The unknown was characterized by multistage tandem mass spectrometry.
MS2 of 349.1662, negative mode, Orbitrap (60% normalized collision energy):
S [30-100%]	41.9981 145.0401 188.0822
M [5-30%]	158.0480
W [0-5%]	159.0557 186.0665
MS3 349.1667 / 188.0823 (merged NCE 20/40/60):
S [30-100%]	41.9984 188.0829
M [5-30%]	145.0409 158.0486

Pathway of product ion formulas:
C20H21N4O2-, minus C10H11NO gives C10H10N3O-
{"adduct": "[M-H]-", "formula": "C20H22N4O2", "smiles": "Cc1cccc(CCNC(=O)N(C)Cc2nc3ccccc3c(=O)[nH]2)c1"}
